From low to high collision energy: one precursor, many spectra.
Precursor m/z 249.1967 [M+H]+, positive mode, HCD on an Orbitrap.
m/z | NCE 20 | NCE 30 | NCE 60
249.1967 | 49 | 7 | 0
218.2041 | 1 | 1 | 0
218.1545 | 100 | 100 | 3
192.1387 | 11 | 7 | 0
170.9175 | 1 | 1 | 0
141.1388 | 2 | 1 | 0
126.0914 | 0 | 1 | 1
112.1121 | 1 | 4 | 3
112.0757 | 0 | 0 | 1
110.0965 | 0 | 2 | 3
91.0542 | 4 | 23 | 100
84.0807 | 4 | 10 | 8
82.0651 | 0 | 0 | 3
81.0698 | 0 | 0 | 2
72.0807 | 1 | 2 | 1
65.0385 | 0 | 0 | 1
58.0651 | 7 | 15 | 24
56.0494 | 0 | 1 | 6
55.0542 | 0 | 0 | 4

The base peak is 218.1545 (C14H20NO+) when the collision energy is low and 91.0542 (C7H7+) when it is high.
Q: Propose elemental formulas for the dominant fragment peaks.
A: 218.1545 C14H20NO+; 192.1387 C12H18NO+; 91.0542 C7H7+; 84.0807 C5H10N+; 58.0651 C3H8N+
Q: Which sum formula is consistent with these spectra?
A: C15H24N2O
Q: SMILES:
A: C(OC1CCN(CCNC)CC1)c1ccccc1
